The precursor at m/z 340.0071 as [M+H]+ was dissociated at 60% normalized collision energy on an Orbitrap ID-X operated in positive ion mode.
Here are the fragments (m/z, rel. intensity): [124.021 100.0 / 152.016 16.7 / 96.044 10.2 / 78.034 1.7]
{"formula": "C14H11Cl2N3OS", "groups": "amide; thioether; benzene ring; pyridine; aryl chloride", "smiles": "c1ccnc(SCC(=O)NN=Cc2ccc(Cl)c(Cl)c2)c1"}
